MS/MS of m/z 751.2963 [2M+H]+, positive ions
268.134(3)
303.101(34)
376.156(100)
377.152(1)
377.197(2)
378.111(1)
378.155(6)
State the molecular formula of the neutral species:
C18H22ClN5O2
Functional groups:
amide, tertiary amine, benzene ring, piperazine, aryl chloride
Structure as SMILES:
CN(C)C(=O)CN1CCN(c2cnn(-c3ccccc3)c(=O)c2Cl)CC1
Which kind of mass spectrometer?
Bruker timsTOF Pro 2
CE:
stepped 20/40/60 eV
